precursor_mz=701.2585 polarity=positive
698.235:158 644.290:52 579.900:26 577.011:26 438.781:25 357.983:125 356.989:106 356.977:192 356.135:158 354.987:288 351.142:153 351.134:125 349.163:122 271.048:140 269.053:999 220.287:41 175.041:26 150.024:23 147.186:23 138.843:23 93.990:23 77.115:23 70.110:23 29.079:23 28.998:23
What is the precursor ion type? [2M+H]+
Suggest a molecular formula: C15H19ClN6O2
SMILES: c1(CNC(=O)c2cnc(OC3CCCCC3)c(Cl)c2)nnnn1C
MS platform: Bruker timsTOF Pro 2
Collision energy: 20 eV
Collision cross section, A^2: 286.7
